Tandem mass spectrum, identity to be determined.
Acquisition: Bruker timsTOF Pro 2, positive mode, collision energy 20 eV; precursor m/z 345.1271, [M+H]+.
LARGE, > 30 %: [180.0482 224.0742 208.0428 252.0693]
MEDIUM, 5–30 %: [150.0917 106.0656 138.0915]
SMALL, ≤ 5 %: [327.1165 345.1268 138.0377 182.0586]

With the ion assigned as [M+H]+, the free molecule has mass 345.1271 - 1.0073 = 344.1198.
Formula: C18H20N2O3S, +1.0 ppm, RDBE 10 (one of 80 candidates at 10 ppm).
Which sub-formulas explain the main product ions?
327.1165 C18H19N2O2S+, loss of water (H2O)
252.0693 C12H14NO3S+, loss of C6H7N
224.0742 C11H14NO2S+, loss of C7H7NO
208.0428 C10H10NO2S+, loss of C8H11NO
180.0482 C9H10NOS+, loss of C9H11NO2
150.0917 C9H12NO+, loss of C9H9NO2S
138.0915 C8H12NO+, loss of C10H9NO2S
106.0656 C7H8N+, loss of C11H13NO3S
Correct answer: c1c(C)ccc(OC)c1NC(=O)CSCC(=O)Nc1ccccc1 with formula C18H20N2O3S
